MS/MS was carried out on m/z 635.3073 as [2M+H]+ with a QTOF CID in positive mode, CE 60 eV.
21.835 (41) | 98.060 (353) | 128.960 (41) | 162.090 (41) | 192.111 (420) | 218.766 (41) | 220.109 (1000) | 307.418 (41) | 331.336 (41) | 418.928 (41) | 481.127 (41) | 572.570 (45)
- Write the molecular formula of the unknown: C15H19N5O3
- Formula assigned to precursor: C30H39N10O6+
- Can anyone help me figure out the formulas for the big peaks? 220.109 C11H14N3O2+; 192.111 C10H14N3O+; 98.060 C5H8NO+
- SMILES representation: Cc1conc1NC(=O)C1CC(=O)N(C)C1c1cnn(C)c1C
